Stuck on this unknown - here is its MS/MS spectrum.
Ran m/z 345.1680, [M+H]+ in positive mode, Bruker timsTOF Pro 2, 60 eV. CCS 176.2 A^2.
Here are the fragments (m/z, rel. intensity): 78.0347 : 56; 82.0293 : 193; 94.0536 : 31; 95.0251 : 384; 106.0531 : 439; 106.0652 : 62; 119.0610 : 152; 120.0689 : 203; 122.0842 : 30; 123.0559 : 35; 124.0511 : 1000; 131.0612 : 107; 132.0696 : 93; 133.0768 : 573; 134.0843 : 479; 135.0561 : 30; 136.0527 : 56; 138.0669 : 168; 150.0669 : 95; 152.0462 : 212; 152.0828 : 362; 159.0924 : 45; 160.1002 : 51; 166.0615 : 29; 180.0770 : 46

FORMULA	C16H20N6O3
GROUPS	aniline nitrogen; nitro; pyridine; pyrimidine
SMILES	CCOc1ccnc(N2CCCN(c3ccc([N+](=O)[O-])cn3)CC2)n1
